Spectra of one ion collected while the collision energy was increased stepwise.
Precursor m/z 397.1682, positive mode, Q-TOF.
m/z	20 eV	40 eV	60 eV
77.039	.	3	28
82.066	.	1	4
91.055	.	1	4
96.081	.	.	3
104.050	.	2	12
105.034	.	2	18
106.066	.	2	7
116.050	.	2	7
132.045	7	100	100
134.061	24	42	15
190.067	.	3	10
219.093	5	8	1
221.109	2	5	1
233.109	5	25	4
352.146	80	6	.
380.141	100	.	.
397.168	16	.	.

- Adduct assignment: [M+H]+
- What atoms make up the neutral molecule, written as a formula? C21H21FN4O3
- Structure, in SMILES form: c1cc2c(C3CCN(C(=O)CNc4ccccc4C(N)=O)CC3)noc2cc1F
